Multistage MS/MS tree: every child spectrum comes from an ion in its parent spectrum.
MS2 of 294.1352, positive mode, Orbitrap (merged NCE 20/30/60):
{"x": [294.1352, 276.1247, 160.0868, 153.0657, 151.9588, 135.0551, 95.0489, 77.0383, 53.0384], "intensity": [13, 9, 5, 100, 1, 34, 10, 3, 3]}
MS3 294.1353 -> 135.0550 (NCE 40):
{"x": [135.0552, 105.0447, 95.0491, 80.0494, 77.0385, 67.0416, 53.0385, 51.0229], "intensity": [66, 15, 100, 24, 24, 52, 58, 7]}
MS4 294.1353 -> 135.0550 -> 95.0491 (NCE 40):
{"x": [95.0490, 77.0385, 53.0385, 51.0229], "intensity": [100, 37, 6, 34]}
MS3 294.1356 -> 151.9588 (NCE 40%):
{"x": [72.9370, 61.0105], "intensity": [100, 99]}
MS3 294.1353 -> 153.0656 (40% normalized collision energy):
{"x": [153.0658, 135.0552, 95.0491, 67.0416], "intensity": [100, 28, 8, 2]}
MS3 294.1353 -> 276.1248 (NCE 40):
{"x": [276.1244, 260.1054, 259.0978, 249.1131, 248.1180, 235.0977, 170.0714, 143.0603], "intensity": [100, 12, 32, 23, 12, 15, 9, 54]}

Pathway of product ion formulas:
C16H16N5O+ -(C9H9N3)-> C7H7N2O+ -(CN2)-> C6H7O+
C16H16N5O+ -(H2O)-> C16H14N5+
1. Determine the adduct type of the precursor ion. [M+H]+
2. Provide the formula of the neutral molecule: C16H15N5O
3. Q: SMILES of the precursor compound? O=C(Nc1cccc(-c2ccn[nH]2)c1)c1n[nH]c2c1CCC2
